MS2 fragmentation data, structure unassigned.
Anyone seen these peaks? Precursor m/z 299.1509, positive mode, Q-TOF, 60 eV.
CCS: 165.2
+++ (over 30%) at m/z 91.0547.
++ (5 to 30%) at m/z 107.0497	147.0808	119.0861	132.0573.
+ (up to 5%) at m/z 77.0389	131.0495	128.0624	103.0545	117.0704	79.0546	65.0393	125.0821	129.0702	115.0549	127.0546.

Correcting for [M+H]+, the parent compound comes out at 299.1509 - 1.0073 = 298.1436 Da.
28 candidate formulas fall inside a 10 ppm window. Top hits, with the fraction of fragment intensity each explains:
C13H19FN4O3 -1.7 ppm, 99%
C16H18N4O2 +2.2 ppm, 100%
C9H15FN10O +7.3 ppm, 100%
C13H22N4O2S -9.1 ppm, 99%
Equal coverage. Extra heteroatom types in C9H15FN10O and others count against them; C16H18N4O2 stands (+2.2 ppm, RDBE 10).
Main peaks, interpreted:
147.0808 C10H11O+, loss of C6H8N4O
119.0861 C9H11+, loss of C7H8N4O2
107.0497 C7H7O+, loss of C9H12N4O
91.0547 C7H7+, loss of C9H12N4O2
77.0389 C6H5+, loss of C10H14N4O2; phenyl
Structural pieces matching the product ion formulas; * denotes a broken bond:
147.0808 *C1(C)CCOc2ccccc21
107.0497 *COc1ccccc1*
77.0389 *c1ccccc1*
Assigned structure CC1(C(=O)Nc2nncn2C2CC2)CCOc2ccccc21; molecular formula C16H18N4O2.
